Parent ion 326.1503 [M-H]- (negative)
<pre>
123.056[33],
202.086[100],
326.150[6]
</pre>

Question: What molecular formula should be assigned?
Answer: C18H21N3O3
Question: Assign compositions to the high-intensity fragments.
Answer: 202.086 C12H12NO2-; 123.056 C6H7N2O-
Question: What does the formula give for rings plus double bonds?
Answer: 10
Question: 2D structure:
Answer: CC(=NNC(=O)CCC(=O)Nc1ccc(C)c(C)c1)c1ccco1
Question: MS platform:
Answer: Orbitrap ID-X
Question: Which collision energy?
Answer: NCE 15%
